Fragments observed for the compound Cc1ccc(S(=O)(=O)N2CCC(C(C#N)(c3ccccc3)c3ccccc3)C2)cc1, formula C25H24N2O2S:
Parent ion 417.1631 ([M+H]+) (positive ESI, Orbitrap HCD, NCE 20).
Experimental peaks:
large (30-100%):
417.163 [C25H25N2O2S+]
medium (5-30%):
261.138 [C18H17N2+],167.085,155.016 [C7H7O2S+],246.128 [C18H16N+]
small (0-5%):
192.081 [C14H10N+],325.100 [C18H17N2O2S+],68.049 [C4H6N+],119.060,69.057 [C4H7N+],91.054 [C7H7+],219.117 [C17H15+]
